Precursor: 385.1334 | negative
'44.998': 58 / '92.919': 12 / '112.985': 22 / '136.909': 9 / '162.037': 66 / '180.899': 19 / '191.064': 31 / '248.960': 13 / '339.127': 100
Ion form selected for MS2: [M+HCOO]-. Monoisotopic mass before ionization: 340.1358. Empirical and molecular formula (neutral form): C18H20N4OS. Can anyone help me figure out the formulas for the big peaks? 339.127 C18H19N4OS-; 162.037 C9H8NS-. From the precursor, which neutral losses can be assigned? CH2O2 (formic acid from the adduct) to 339.127. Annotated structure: Cc1ccc(C)c2sc(N(C)CC(=O)NCc3cccnc3)nc12. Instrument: Orbitrap ID-X. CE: stepped or merged NCE 15/20/60.
